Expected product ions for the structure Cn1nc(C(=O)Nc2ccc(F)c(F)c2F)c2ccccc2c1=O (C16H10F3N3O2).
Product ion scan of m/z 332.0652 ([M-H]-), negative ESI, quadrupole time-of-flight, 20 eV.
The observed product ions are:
m/z | intensidade | atribuição
284.0404 | 100 | C15H6F2N2O2-
312.0593 | 45 | C16H8F2N3O2-
332.0655 | 40 | C16H9F3N3O2-
102.0346 | 30 | 
154.0114 | 18 | C7H2F2NO-
159.0560 | 15 | C9H7N2O-
269.0514 | 7 | 
159.0652 | 2 | 
Collision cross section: 172.8
